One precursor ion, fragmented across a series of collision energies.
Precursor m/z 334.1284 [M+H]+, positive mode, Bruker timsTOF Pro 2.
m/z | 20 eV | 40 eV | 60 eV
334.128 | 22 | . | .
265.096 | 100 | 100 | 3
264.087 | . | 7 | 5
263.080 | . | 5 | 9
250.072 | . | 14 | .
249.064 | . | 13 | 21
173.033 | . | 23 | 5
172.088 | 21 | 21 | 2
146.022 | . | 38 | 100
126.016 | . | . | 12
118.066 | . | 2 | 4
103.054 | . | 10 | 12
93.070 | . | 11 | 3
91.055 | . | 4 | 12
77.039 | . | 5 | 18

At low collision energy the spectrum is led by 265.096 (C14H12F3N2+); at high energy, 146.022 (C6H3F3N+) takes over.
Assign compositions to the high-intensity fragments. 265.096 C14H12F3N2+; 250.072 C13H9F3N2+; 249.064 C13H8F3N2+; 173.033 C7H4F3N2+; 172.088 C10H10N3+; 146.022 C6H3F3N+; 126.016 C6H2F2N+; 103.054 C8H7+
Based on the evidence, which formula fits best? C16H14F3N5
Give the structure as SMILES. FC(F)(F)c1ccnc(NCc2cccc(Cn3cncn3)c2)c1
